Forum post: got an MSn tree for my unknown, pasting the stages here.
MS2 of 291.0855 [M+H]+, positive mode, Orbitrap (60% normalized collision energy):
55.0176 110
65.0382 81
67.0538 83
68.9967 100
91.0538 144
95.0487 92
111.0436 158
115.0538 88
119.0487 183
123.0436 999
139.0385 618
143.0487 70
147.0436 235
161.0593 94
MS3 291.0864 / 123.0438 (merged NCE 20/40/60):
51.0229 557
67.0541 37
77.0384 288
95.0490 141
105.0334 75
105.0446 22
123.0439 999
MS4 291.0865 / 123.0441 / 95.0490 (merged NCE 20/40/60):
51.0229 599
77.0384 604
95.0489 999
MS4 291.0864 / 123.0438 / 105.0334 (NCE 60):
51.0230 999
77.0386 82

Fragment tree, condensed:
C15H15O6+, minus C8H8O4 gives C7H7O2+, minus CO gives C6H7O+
C15H15O6+, minus C8H8O4 gives C7H7O2+, minus H2O gives C7H5O+
What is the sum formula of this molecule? C15H14O6
Report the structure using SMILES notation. Oc1cc(O)c2c(c1)OC(c1ccc(O)c(O)c1)C(O)C2
What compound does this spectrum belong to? (+)-catechin
In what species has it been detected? Camellia sinensis, Vitis vinifera, Malus pumila and 507 more
